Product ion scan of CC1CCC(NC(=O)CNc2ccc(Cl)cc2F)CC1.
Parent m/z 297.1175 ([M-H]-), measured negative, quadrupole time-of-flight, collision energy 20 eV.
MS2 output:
m/z 111.0005:96 "C6H4Cl-" | 138.0128:114 | 151.0072:185 "C7H4ClN2-" | 180.0113:165 "C8H5ClN2O-" | 247.1015:49 | 277.1120:999 "C15H18ClN2O-" | 297.1205:206 "C15H19ClFN2O-".
CCS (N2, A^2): 175.7
